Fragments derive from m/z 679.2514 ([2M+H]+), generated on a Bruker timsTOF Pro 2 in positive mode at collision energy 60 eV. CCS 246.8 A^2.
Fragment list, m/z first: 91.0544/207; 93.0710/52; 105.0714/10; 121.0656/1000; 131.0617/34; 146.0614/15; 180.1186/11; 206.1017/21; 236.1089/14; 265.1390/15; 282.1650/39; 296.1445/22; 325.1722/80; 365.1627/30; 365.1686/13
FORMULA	C18H17N3O4
SMILES	COc1ccccc1CNC(=O)Cn1c(-c2ccccc2)noc1=O
